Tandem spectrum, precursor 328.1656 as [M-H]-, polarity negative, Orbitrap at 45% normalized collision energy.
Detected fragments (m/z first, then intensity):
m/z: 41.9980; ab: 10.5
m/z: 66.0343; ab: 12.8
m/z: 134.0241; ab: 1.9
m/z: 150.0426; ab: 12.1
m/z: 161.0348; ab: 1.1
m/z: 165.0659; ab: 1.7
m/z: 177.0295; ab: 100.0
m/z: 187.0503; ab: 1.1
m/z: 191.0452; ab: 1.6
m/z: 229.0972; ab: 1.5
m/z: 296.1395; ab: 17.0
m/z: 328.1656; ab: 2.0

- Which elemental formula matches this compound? C18H23N3O3
- Annotate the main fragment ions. 296.1395 C17H18N3O2-; 177.0295 C8H5N2O3-; 66.0343 C4H4N-
- Are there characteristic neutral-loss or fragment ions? 41.9980 = cyanate
- Which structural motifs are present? amide; methoxy; benzene ring
- Structural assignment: COc1ccc(C(N)=O)cc1NC(=O)C(CC(C)C)n1cccc1
